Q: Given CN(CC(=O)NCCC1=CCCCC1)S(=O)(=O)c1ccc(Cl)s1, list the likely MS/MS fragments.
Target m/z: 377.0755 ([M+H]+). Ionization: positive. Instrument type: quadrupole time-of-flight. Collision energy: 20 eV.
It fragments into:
[377.0762, 100] = C15H22ClN2O3S2+;[223.9605, 41] = C6H7ClNO2S2+;[268.9818, 34] = C7H10ClN2O3S2+;[280.9818, 23] = C8H10ClN2O3S2+;[109.1015, 21] = C8H13+;[151.0176, 6];[251.9543, 4] = C7H7ClNO3S2+;[259.1106, 4] = C11H19N2O3S+;[67.0543, 3] = C5H7+;[217.0198, 2];[179.1546, 2] = C11H19N2+
